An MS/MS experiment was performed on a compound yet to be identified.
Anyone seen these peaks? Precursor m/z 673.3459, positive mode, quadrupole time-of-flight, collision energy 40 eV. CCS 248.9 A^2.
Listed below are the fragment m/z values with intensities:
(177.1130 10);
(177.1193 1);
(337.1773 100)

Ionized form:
[2M+H]+
Which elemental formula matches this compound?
C18H20N6O
Functional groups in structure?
tertiary amine; benzene ring
SMILES:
c1(-c2noc(CN3CCn4c(nnc4C4CC4)C3)n2)ccc(C)cc1
